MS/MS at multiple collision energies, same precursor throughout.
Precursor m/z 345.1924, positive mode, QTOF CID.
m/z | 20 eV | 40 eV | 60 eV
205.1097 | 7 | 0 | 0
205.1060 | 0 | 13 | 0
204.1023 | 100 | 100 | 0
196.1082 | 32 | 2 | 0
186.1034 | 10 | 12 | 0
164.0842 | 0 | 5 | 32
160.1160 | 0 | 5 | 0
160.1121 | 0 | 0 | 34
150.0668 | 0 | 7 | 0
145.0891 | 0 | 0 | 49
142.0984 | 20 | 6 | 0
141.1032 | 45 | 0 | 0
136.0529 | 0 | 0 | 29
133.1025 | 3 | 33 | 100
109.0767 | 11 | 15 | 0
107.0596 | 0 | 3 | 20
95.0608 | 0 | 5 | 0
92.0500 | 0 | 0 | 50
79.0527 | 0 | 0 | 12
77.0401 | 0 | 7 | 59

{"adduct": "[M+H]+", "fragments": "204.1023 C12H14NO2+; 186.1034 C11H12N3+; 160.1121 C11H14N+; 145.0891 C10H11N+; 142.0984 C6H12N3O+; 136.0529 C6H6N3O+; 92.0500 C6H6N+; 77.0401 C6H5+", "formula": "C18H24N4O3", "smiles": "CCc1noc(CN(C)C(=O)c2ccccc2NC(=O)C(C)(C)C)n1"}
